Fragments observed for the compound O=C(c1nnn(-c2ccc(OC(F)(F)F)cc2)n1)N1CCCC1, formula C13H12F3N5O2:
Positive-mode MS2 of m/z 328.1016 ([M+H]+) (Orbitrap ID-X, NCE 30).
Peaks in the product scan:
m/z:55.054; intensity:25; label:C4H7+ | m/z:70.065; intensity:7; label:C4H8N+ | m/z:72.081; intensity:11; label:C4H10N+ | m/z:98.060; intensity:100; label:C5H8NO+ | m/z:176.032; intensity:20 | m/z:229.022; intensity:3 | m/z:247.033; intensity:14
